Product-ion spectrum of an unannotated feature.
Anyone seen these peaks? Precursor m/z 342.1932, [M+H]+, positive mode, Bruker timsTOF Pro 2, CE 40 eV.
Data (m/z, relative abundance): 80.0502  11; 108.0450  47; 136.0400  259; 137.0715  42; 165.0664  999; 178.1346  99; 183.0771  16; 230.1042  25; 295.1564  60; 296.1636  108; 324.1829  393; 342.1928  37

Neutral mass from [M+H]+: 342.1932 - 1.0073 = 341.1859 Da.
Candidate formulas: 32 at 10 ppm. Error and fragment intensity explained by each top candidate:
C15H24FN5O3 -1.2 ppm, 99%
C18H23N5O2 +2.2 ppm, 99%
C16H28N3O3P -2.7 ppm, 94%
C17H28ClN3O2 -3.2 ppm, 94%
Coverage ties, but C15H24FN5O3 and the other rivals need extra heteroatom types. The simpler C18H23N5O2 is right (+2.2 ppm; RDBE 10).
Identify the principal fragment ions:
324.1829 C18H22N5O+, loss of water (H2O)
178.1346 C10H16N3+, loss of C8H8N2O2
165.0664 C8H9N2O2+, loss of C10H15N3
136.0400 C7H6NO2+, loss of C11H18N4
108.0450 C6H6NO+, loss of C12H18N4O
Cleavage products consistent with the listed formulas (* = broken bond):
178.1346 *Nc1cc(C2CC3CCC2C3)[nH]n1
165.0664 *C(=O)c1c(C)c(C)nn(C)c1=O
Annotation: Cc1nn(C)c(=O)c(C(=O)Nc2cc(C3CC4CCC3C4)[nH]n2)c1C, C18H23N5O2
